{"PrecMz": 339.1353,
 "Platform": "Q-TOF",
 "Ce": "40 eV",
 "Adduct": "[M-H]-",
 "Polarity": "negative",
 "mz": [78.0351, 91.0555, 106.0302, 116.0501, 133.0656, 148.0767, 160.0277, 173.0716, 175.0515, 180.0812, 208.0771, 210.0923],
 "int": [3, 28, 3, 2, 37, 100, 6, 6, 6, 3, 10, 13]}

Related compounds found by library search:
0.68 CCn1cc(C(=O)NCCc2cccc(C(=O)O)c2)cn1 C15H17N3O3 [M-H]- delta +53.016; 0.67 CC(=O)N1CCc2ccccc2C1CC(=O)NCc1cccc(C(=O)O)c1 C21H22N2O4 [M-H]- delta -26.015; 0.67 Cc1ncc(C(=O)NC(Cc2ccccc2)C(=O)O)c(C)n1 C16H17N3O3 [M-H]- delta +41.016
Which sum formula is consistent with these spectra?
C19H20N2O4
Substructure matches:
carboxylic acid, amide, benzene ring, pyridine
Putative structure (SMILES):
Cc1cc(C(=O)O)cc(C(=O)N(C)C2CCOC2c2cccnc2)c1
Name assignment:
rac-3-methyl-5-{methyl[(2R,3S)-2-(pyridin-3-yl)oxolan-3-yl]carbamoyl}benzoic acid
